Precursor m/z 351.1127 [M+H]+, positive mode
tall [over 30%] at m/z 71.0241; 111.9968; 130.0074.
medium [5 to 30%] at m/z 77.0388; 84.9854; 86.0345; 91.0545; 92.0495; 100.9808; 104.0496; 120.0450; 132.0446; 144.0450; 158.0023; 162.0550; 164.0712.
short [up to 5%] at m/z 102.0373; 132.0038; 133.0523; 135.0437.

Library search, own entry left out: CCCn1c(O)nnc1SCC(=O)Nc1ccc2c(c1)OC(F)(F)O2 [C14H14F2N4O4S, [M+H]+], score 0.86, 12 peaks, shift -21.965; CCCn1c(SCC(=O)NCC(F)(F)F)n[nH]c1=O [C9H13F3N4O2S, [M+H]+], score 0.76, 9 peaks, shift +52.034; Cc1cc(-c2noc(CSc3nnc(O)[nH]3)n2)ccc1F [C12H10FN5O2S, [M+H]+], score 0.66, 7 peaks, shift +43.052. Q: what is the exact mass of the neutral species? 350.1049. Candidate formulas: C15H16ClFN6O (-1.1 ppm), C15H18N4O4S (+1.6 ppm), C17H20Cl2N4 (-3.1 ppm), C18H20FO4P (-8.3 ppm); 103 CHNOPSFCl formulas within 10 ppm. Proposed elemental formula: C15H18N4O4S. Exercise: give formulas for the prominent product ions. 130.0074 C3H4N3OS+; 120.0450 C7H6NO+; 111.9968 C3H2N3S+; 100.9808 C2HN2OS+; 86.0345 C2H4N3O+. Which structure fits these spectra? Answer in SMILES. CCCn1c(O)nnc1SCC(=O)Nc1ccc(C(=O)OC)cc1. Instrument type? Bruker timsTOF Pro 2. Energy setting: 60 eV. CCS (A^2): 189.0.
